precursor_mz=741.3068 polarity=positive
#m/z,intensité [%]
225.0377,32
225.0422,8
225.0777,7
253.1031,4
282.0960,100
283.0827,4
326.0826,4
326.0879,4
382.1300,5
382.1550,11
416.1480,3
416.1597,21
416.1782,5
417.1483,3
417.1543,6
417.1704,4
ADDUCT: [2M+Na]+
NEUTRAL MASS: 359.1594
FORMULA: C17H21N5O4
FRAGMENTS: 326.0879 C15H12N5O4+, 282.0960 C12H13N5NaO2+, 225.0777 C12H9N4O+
NAME: tert-butyl N-{2-[5-(2-oxo-2,3-dihydro-1H-1,3-benzodiazol-4-yl)-1,2,4-oxadiazol-3-yl]propan-2-yl}carbamate
SMILES: CC(C)(C)OC(=O)NC(C)(C)c1noc(-c2cccc3[nH]c(=O)[nH]c23)n1
INSTRUMENT: Bruker timsTOF Pro 2
COLLISION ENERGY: 60 eV
CCS: 269.8
